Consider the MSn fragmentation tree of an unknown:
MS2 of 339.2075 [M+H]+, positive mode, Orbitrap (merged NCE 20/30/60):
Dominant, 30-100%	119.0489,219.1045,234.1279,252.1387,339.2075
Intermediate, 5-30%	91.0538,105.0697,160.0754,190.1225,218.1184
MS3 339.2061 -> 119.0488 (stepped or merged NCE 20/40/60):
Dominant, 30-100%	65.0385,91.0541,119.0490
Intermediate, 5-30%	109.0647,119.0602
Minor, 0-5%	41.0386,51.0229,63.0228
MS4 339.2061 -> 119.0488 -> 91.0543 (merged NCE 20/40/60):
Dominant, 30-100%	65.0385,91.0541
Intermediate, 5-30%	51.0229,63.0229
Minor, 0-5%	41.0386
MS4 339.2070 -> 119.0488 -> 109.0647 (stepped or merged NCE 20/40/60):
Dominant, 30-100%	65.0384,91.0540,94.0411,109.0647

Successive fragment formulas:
C21H27N2O2+ -(C13H20N2O)-> C8H7O+ -(CO)-> C7H7+
1. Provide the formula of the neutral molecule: C21H26N2O2
2. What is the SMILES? CC(C)c1ccccc1NC(=O)c1ccc(CN2CCOCC2)cc1
